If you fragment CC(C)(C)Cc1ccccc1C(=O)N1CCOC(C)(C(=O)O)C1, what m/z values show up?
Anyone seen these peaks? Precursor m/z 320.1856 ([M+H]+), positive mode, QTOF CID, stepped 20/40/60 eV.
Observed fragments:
Faint	117.0704,128.0621,119.0493,133.0651,131.0860
Moderate	320.1861,141.0704,129.0703,91.0545,274.1805,115.0545
Intense	175.1124,142.0781,157.1017
